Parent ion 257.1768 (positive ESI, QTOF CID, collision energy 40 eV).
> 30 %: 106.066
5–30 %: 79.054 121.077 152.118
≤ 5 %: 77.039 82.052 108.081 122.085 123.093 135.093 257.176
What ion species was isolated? [M+H]+
Give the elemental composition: C15H20N4
SMILES: Cc1ncccc1CNCC1CCc2nccn2C1
